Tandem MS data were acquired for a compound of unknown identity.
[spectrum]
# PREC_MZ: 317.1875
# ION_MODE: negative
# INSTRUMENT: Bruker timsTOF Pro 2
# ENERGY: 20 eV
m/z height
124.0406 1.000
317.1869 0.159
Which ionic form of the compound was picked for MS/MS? [M-H]-. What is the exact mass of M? 318.1943. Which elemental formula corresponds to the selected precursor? C18H25N2O3-. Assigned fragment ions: 124.0406 C6H6NO2-. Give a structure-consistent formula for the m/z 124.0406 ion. C6H6NO2-. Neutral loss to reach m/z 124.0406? C12H19NO. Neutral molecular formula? C18H26N2O3. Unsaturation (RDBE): 7. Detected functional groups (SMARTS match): amide, pyridine, pyrrolidine. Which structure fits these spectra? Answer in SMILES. Cc1cc(O)cc(=O)n1CCC(=O)N1CC(C)(C)C2CCCC21.
